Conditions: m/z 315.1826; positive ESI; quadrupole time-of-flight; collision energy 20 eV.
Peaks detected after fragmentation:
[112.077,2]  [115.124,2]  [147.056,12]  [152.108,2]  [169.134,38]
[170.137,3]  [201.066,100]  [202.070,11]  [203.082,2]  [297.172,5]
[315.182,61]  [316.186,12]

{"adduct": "[M+H]+", "formula": "C17H22N4O2", "name": "3-[3-(3,5-dimethylpiperazin-1-yl)-3-oxopropyl]-3,4-dihydroquinazolin-4-one", "smiles": "CC1CN(C(=O)CCn2cnc3ccccc3c2=O)CC(C)N1"}
